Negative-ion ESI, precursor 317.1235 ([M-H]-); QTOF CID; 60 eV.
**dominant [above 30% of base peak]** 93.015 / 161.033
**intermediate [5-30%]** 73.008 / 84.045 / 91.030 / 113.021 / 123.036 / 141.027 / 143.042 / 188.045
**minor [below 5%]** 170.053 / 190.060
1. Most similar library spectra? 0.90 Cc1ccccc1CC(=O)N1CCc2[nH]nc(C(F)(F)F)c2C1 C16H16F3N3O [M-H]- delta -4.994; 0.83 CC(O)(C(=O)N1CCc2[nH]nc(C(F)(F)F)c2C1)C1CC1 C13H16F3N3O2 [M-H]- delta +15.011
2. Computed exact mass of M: 318.1304
3. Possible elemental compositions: C15H21ClF2N2O (-0.9 ppm), C13H17F3N4O2 (+1.3 ppm), C14H22O8 (-2.2 ppm), C8H24ClN6O3P (-8.9 ppm), C9H13F3N10 (+9.7 ppm); 47 CHNOPSFCl formulas within 10 ppm
4. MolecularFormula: C13H17F3N4O2
5. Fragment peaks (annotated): 161.033 C6H4F3N2-; 143.042 C6H5F2N2-; 141.027 C6H3F2N2-
6. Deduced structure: NCC1CCC(C(=O)N2CCc3[nH]nc(C(F)(F)F)c3C2)O1
